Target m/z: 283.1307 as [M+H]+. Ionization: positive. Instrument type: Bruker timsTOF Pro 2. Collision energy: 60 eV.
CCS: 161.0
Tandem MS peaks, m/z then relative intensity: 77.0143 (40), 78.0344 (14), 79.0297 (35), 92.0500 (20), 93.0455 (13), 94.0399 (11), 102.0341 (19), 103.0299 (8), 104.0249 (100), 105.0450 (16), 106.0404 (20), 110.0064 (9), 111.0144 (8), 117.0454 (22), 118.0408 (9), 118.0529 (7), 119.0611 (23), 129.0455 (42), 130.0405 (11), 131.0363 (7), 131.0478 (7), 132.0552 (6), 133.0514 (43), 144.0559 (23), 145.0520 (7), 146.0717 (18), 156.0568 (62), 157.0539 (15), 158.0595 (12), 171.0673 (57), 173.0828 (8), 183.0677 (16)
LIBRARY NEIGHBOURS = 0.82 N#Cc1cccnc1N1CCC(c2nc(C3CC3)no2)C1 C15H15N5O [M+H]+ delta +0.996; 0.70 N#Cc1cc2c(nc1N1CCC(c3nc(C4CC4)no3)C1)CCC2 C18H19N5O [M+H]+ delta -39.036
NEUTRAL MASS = 282.1229
FORMULA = C14H14N6O
PRECURSOR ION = C14H15N6O+
SMILES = n1oc(C2CCN(c3nccnc3C#N)C2)nc1C1CC1
